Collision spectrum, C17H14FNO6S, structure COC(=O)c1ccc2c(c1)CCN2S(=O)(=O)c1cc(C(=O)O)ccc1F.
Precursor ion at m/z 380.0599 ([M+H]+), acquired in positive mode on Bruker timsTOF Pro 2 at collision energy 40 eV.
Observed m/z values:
362.0503|6.9 348.0343|48.8 342.0424|6.9 250.0947|3.2 177.0786|11.8
176.0702|14.0 173.0406|3.1 149.0602|6.3 145.0529|100.0 144.0448|35.6
139.0196|4.1 132.0816|6.3 122.0169|8.8 119.0468|3.5 118.0659|15.5
118.0413|6.0 117.0572|95.1 116.0502|12.5 95.0302|9.0 90.0466|8.6
